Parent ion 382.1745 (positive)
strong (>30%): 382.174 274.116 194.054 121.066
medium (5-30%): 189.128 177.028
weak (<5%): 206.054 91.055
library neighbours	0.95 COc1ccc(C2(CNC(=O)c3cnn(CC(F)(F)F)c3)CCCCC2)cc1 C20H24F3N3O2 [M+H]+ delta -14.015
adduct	[M+H]+
formula	C19H22F3N3O2
groups	amide, methoxy, benzene ring, pyrazole, trifluoromethyl
smiles	COc1ccccc1C1(CNC(=O)c2cnn(CC(F)(F)F)c2)CCCC1
name	N-{[1-(2-methoxyphenyl)cyclopentyl]methyl}-1-(2,2,2-trifluoroethyl)-1H-pyrazole-4-carboxamide
instrument	Bruker timsTOF Pro 2
collision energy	20 eV
ccs	186.3
